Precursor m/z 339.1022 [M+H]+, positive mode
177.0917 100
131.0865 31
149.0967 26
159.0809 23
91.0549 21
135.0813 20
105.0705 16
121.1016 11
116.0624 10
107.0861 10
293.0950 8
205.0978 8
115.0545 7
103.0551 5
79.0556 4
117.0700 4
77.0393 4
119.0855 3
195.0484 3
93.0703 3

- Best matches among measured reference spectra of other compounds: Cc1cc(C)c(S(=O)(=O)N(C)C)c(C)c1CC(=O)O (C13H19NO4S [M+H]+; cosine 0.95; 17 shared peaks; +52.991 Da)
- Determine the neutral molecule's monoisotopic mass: 338.0936
- Top-ranked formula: C15H18N2O5S
- What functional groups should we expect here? carboxylic acid, sulfonamide, benzene ring
- Structure, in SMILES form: Cc1cc(C)c(S(=O)(=O)Nc2cnoc2C)c(C)c1CC(=O)O
- Which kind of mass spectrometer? Bruker timsTOF Pro 2
- CE: 20/40/60 eV combined
